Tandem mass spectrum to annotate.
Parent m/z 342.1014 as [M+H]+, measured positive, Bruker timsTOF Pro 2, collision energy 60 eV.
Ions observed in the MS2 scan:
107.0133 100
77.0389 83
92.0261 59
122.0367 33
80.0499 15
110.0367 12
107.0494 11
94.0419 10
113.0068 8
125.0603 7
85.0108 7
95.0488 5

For [M+H]+ the neutral molecule weighs 342.1014 - 1.0073 = 341.0941.
Elemental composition C15H19NO6S (+2.4 ppm, RDBE 7), picked from 77 formulas within 10 ppm.
What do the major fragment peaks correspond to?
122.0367 C7H6O2+, loss of C8H14NO4S
107.0133 C6H3O2+, loss of C9H17NO4S
92.0261 C6H4O+, loss of C9H16NO5S
80.0499 C5H6N+, loss of C10H14O6S
77.0389 C6H5+, loss of C9H15NO6S; phenyl
Annotated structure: 7-(2,6-dimethoxybenzenesulfonyl)-7-azabicyclo[2.2.1]heptane-2-carboxylic acid (C15H19NO6S), COc1cccc(OC)c1S(=O)(=O)N1C2CCC1C(C(=O)O)C2
